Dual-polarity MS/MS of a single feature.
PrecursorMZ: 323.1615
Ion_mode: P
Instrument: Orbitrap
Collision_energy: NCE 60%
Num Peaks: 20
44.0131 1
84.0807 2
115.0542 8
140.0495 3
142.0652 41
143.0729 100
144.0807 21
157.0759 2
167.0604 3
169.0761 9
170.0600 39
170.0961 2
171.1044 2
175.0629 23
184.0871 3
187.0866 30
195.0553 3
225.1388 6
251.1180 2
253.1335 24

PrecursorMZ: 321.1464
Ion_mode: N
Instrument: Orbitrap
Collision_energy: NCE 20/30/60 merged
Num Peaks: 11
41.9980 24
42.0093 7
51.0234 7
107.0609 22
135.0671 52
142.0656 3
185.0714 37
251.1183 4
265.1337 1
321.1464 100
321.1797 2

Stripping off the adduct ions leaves 322.1542 from 323.1615 as [M+H]+; 322.1537 from 321.1464 as [M-H]-.
Assigned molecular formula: C17H18N6O
Fragment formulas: from the [M-H]- precursor, 251.1183 C16H15N2O-; 185.0714 C11H9N2O-; 135.0671 C6H7N4-; 41.9980 CNO-
Best-matching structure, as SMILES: Cc1ccnc2ccc(C(=O)NC3(c4nn[nH]n4)CCCC3)cc12
